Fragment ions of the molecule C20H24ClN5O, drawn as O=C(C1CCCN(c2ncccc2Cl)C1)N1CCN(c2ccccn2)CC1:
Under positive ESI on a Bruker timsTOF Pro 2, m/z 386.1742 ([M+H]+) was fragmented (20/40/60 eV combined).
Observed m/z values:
130.006;12, 141.022;21, 155.038;7, 167.038;26, 195.069;55, 205.053;6, 223.064;100, 386.175;90
